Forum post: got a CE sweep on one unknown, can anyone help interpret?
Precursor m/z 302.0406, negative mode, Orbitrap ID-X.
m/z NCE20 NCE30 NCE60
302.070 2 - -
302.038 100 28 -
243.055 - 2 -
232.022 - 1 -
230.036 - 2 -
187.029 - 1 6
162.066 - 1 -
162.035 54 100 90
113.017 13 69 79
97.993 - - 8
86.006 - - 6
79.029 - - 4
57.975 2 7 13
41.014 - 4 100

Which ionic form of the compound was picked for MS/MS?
[M-H]-
Give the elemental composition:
C14H10FN3O2S
Which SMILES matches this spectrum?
Cc1cnc(NC(=O)c2c[nH]c3c(F)cccc3c2=O)s1
